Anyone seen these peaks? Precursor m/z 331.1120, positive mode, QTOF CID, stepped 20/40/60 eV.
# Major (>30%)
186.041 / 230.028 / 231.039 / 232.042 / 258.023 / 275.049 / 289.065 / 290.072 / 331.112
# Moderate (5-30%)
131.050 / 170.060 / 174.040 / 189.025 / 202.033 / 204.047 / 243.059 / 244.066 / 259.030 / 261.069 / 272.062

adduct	[M+H]+
formula	C17H18N2O3S
fragments	290.072 C14H14N2O3S+, 289.065 C14H13N2O3S+, 258.023 C13H8NO3S+, 232.042 C12H10NO2S+, 230.028 C12H8NO2S+
rdbe	10
smiles	C=CCOc1ccc(C=Cc2ncc(C(=O)NC)s2)cc1OC
name	2-{2-[3-methoxy-4-(prop-2-en-1-yloxy)phenyl]ethenyl}-N-methyl-1,3-thiazole-5-carboxamide
